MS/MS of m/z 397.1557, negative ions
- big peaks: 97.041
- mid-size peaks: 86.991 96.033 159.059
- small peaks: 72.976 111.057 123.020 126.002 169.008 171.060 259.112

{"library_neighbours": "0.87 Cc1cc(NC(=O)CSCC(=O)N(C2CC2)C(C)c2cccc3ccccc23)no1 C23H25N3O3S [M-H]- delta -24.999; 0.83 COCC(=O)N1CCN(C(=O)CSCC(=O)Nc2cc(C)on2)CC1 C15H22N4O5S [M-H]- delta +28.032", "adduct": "[M-H]-", "formula": "C17H26N4O5S", "smiles": "Cc1cc(NC(=O)CSCC(=O)N2CCN(C(=O)OC(C)(C)C)CC2)no1", "instrument": "Bruker timsTOF Pro 2", "collision_energy": "40 eV", "ccs": "195.7"}
